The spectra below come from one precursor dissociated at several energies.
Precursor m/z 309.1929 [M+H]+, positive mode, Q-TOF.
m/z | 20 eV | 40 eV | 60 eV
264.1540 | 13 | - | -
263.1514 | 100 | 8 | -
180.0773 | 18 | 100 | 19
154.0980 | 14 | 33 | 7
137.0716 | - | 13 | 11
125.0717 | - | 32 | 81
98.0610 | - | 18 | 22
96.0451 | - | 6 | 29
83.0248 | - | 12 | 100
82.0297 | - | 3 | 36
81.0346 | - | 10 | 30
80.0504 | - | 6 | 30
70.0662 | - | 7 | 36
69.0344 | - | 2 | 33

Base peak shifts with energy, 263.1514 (C13H19N4O2+) first, then 83.0248 (C3H3N2O+) at the top of the ramp.
- Formula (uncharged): C15H24N4O3
- Structure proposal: C1CCC(NC(=O)N2CCC(c3nc(C)no3)C2)C1OCC
